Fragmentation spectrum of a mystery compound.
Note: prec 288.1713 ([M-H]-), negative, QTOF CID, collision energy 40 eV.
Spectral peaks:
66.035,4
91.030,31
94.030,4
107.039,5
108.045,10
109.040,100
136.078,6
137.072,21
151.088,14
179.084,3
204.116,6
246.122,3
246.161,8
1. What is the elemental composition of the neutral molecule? C16H23N3O2
2. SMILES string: N(C(=O)c1cccn1C(C)C)C12CCCCC1NC(=O)C2
3. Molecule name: rac-N-[(3aR,7aS)-2-oxo-octahydro-1H-indol-3a-yl]-1-(propan-2-yl)-1H-pyrrole-2-carboxamide
